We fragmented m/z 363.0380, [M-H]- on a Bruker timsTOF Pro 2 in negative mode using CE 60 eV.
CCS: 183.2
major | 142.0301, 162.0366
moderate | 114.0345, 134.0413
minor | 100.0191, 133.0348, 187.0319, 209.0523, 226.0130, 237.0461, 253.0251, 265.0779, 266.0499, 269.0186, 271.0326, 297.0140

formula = C17H14ClFN2O2S
precursor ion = C17H13ClFN2O2S-
smiles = CCN(Cc1ccc(Cl)s1)C(=O)c1cc(=O)[nH]c2ccc(F)cc12
